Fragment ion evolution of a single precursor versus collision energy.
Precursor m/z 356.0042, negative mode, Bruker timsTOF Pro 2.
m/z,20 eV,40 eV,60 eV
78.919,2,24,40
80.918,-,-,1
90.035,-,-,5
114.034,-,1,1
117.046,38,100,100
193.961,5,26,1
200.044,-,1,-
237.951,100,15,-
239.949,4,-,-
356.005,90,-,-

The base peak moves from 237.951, C9H5BrNO2-, at the lowest energy to 117.046, C7H5N2-, at the highest.
So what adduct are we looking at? [M-H]-. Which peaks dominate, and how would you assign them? 237.951 C9H5BrNO2-; 193.961 C8H5BrN-; 117.046 C7H5N2-; 78.919 Br-. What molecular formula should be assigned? C16H12BrN3O2. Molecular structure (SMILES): N#Cc1cccc(NC(=O)CNC(=O)c2cccc(Br)c2)c1.
